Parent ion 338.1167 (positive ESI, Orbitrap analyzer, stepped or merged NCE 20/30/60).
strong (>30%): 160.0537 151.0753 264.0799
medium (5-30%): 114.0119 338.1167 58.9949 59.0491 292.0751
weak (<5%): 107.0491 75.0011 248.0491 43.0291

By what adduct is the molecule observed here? [M+H]+. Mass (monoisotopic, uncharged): 337.1096. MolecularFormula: C15H19N3O4S. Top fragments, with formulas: 292.0751 C13H14N3O3S+; 264.0799 C12H14N3O2S+; 160.0537 C5H10N3OS+; 151.0753 C9H11O2+; 114.0119 C3H4N3S+; 107.0491 C7H7O+; 59.0491 C3H7O+. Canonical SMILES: c1(NC(=O)Cc2ccc(OC)c(OC)c2)nnc(COCC)s1.
